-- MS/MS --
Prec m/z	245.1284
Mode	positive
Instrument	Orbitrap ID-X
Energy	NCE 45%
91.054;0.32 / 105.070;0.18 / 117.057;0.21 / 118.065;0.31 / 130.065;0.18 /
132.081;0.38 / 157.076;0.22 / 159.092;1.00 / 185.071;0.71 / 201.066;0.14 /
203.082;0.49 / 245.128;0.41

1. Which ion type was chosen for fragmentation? [M+H]+
2. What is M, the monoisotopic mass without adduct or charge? 244.1212
3. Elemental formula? C14H16N2O2
4. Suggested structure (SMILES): c1nn(-c2ccccc2C)c(C(C)C)c1C(=O)O
